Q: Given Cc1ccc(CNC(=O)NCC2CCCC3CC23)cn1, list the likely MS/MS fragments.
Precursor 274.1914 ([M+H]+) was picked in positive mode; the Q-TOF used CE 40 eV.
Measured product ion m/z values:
106.066[0.081] <C7H8N+>
107.074[0.162] <C7H9N+>
123.092[0.042] <C7H11N2+>
149.072[1.000] <C8H9N2O+>
CCS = 176.1
